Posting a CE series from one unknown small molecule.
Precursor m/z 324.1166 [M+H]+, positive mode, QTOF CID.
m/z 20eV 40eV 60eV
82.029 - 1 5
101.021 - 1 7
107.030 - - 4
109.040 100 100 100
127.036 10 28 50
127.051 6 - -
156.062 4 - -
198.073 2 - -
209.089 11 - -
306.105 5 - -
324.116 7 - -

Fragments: 127.036 C7H5F2+
Formula: C15H15F2N3O3
Smiles: Cn1cc(C(=O)N(CCC(=O)O)Cc2ccc(F)c(F)c2)cn1
